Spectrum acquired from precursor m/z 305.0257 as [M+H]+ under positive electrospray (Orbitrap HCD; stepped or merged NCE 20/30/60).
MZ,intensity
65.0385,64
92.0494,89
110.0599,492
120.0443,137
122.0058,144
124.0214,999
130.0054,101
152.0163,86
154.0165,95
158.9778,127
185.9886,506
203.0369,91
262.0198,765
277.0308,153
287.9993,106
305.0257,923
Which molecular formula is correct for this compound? C13H9ClN4OS
Annotation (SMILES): O=c1nc(SCc2ccccn2)nc2ccc(Cl)cn12
